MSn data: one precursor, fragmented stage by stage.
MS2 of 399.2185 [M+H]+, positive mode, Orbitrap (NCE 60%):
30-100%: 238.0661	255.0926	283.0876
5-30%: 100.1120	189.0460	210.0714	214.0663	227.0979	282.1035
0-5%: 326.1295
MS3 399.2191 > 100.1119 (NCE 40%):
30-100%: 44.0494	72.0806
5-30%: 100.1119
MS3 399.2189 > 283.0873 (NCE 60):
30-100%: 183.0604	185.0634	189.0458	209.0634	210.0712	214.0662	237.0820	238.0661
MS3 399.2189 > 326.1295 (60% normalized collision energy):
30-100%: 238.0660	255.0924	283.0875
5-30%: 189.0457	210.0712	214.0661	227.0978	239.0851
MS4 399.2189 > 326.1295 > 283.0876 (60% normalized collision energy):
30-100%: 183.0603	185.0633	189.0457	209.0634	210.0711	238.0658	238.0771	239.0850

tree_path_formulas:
C22H28FN4O2+ -(C16H14FN3O2)-> C6H14N+
C22H28FN4O2+ -(C6H16N2)-> C16H12FN2O2+
C22H28FN4O2+ -(C4H11N)-> C18H17FN3O2+ -(C2H5N)-> C16H12FN2O2+
Formula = C22H27FN4O2
Class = Organoheterocyclic compounds > Indoles and derivatives > Indolines
Smiles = CCN(CC)CCNC(=O)c1c(C)[nH]c(C=C2C(=O)Nc3ccc(F)cc32)c1C
Name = Sunitinib
